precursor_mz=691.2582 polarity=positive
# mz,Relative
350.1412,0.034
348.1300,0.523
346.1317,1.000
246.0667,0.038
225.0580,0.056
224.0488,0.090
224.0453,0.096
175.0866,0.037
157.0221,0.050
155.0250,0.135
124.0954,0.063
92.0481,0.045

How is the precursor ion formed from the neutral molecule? [2M+H]+. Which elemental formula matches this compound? C18H20ClN3O2. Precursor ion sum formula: C36H41Cl2N6O4+. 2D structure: COc1ccc(Cl)c(CNC2CC(=O)N(C)C2c2cccnc2)c1. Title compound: (4R,5S)-4-{[(2-chloro-5-methoxyphenyl)methyl]amino}-1-methyl-5-(pyridin-3-yl)pyrrolidin-2-one. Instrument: Bruker timsTOF Pro 2. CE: 20/40/60 eV combined.
